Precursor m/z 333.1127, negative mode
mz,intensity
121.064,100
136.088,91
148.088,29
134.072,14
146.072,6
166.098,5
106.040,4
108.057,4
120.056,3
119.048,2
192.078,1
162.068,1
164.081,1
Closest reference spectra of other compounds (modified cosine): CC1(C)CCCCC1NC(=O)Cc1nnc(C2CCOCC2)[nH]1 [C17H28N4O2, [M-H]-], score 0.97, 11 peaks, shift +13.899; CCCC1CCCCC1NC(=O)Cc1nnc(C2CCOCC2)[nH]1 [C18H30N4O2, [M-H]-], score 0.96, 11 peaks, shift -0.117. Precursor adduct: [M-H]-. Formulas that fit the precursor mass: C9H18F4N6OS (+0.2 ppm), C16H19ClN4O2 (+1.0 ppm), C13H25ClF2O3S (+5.6 ppm), C10H21ClF2N4O4 (-5.9 ppm), C9H15F5N6O2 (+6.9 ppm); 76 CHNOPSFCl formulas within 10 ppm. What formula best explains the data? C16H19ClN4O2. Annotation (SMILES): Cc1ccc(NC(=O)Cc2nnc(C3CCOCC3)[nH]2)cc1Cl. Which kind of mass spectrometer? Bruker timsTOF Pro 2. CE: 60 eV. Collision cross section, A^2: 186.8.
